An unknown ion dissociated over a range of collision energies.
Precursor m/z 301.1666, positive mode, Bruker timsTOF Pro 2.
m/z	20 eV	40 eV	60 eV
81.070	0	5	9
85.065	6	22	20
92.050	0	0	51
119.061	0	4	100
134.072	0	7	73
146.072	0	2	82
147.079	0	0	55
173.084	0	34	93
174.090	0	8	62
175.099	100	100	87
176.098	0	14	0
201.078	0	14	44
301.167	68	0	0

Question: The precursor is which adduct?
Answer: [M+H]+
Question: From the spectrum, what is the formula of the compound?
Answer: C16H20N4O2
Question: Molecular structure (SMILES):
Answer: Cn1cnc(-c2ccc(NC(=O)CC3CCCCO3)cc2)n1
